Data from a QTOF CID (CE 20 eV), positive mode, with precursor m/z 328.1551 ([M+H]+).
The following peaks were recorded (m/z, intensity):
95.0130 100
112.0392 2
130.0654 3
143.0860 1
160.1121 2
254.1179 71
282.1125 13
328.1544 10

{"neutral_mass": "327.1471", "precursor_ion": "C19H22NO4+", "fragments": "282.1125 C17H16NO3+, 254.1179 C16H16NO2+, 95.0130 C5H3O2+", "neutral_losses": "C2H6O (ethanol) to 282.1125; C3H6O2 (C3H6O2 (methyl acetate or propionic acid)) to 254.1179", "formula": "C19H21NO4", "rdbe": "10", "groups": "ester; amide; benzene ring; furan", "smiles": "CCOC(=O)C(Cc1ccccc1)N(C(=O)c1ccoc1)C1CC1"}
